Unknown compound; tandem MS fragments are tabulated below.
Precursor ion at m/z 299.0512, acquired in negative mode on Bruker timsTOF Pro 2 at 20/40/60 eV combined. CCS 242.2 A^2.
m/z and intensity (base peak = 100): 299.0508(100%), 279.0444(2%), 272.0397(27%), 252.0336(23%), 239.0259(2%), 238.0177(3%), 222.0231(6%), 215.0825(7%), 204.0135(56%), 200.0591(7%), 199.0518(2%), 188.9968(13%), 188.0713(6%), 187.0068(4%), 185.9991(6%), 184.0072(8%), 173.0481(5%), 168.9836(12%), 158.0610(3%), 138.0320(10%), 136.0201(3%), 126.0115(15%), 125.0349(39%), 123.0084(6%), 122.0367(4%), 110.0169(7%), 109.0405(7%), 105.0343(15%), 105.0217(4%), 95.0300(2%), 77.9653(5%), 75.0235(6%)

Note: [M-H]- assumed; M = 299.0512 + 1.0073 = 300.0585 Da.
Mass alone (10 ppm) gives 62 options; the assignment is C12H13FN2O4S, error +1.6 ppm, RDBE 7.
Fragment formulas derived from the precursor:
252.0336 C11H10NO4S-, loss of CH2FN
204.0135 C7H7FNO3S-, loss of C5H5NO
184.0072 C7H6NO3S-, loss of C5H6FNO
168.9836 C6H3NO3S-, loss of C6H9FNO
110.0169 C6H3FO-, loss of C6H9N2O3S
109.0405 C5H5N2O-, loss of C7H7FO3S
105.0343 C7H5O-, loss of C5H7FN2O3S
These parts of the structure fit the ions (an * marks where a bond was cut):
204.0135 *NS(=O)(=O)c1ccc(OC)cc1F
184.0072 *NS(=O)(=O)c1ccc(OC)cc1*
110.0169 *Oc1ccc(*)c(F)c1
109.0405 *Nc1onc(C)c1C
Name: N-(3,4-dimethyl-1,2-oxazol-5-yl)-2-fluoro-4-methoxybenzene-1-sulfonamide; Formula: C12H13FN2O4S; SMILES: COc1ccc(S(=O)(=O)Nc2onc(C)c2C)c(F)c1
